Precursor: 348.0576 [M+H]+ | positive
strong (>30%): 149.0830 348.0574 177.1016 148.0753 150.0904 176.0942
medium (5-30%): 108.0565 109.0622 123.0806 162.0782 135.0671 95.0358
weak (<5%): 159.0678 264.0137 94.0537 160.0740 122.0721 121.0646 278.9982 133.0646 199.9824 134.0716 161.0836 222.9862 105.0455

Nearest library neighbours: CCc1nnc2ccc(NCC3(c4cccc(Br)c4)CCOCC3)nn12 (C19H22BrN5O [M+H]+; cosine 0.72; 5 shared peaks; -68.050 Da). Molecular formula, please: C13H14BrN7. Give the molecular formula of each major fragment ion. 177.1016 C8H11N5+; 176.0942 C8H10N5+; 149.0830 C7H9N4+; 148.0753 C7H8N4+; 123.0806 C6H9N3+. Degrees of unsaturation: 10. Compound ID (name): N-[(5-bromopyrimidin-2-yl)methyl]-N,5,6-trimethyl-[1,2,4]triazolo[1,5-a]pyrimidin-7-amine. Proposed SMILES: Cc1nc2ncnn2c(N(C)Cc2ncc(Br)cn2)c1C. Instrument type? Bruker timsTOF Pro 2. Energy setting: 40 eV. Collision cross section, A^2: 169.6.
